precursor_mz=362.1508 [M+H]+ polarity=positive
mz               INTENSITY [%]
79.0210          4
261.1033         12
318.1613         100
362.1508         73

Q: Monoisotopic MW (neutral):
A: 361.1438
Q: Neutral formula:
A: C18H20FN3O4
Q: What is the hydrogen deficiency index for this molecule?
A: 10
Q: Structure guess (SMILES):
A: C1CN(c2c(F)cc3c(=O)c(C(=O)O)cn4c3c2OCC4C)CCN1C
Q: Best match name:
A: Levofloxacin
Q: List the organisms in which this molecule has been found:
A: Streptomyces hygroscopicus
Q: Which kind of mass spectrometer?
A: Orbitrap ID-X
Q: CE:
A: NCE 20%
